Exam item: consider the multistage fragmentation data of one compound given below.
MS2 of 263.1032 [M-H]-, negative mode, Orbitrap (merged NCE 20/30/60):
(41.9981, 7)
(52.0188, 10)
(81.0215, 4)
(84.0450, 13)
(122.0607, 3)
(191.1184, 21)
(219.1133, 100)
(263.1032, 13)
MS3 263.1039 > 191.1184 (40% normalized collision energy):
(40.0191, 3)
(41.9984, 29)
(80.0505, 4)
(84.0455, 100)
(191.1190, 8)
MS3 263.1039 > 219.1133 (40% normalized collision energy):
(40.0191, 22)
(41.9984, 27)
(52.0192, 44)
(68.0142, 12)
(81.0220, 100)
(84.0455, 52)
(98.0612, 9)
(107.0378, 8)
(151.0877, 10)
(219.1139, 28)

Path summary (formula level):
C13H15N2O4- -(C2O3)-> C11H15N2O-
C13H15N2O4- -(CO2)-> C12H15N2O2-
Q: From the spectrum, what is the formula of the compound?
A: C13H16N2O4
Q: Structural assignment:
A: C1(c2ocnc2C(=O)O)CCCN(C(=O)C2CC2)C1
